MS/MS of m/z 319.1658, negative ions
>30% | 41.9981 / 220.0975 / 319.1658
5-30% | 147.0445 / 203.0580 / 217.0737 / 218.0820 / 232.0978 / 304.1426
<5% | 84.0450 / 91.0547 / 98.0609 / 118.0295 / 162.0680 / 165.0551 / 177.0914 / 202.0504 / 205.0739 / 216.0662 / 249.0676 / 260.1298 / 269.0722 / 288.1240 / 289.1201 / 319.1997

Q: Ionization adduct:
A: [M-H]-
Q: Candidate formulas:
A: C12H25ClN6O2 (+1.0 ppm), C11H25N6O3P (+1.6 ppm), C17H24N2O4 (-1.7 ppm), C12H24F4N2O3 (+2.4 ppm); 12 CHNOPSFCl formulas within 5 ppm
Q: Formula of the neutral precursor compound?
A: C17H24N2O4
Q: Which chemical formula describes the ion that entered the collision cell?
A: C17H23N2O4-
Q: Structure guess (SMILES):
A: C=CCc1cc(C(=O)NCCCC(=O)NC)cc(OC)c1OC
Q: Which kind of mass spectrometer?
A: Orbitrap ID-X
Q: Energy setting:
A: NCE 20/30/60 merged
